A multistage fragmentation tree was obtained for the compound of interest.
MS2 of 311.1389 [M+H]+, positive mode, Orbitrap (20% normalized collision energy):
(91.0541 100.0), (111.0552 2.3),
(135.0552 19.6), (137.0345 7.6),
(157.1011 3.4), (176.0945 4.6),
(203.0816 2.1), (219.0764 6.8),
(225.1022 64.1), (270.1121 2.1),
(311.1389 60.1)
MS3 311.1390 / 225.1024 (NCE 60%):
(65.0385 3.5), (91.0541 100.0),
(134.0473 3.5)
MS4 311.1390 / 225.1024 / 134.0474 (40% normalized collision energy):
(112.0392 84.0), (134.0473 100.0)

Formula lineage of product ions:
C18H19N2O3+, minus C4H6O2 gives C14H13N2O+
From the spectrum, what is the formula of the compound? C18H18N2O3
Structural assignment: C(Oc1cccn2c(=O)c(CCO)c(C)nc12)c1ccccc1
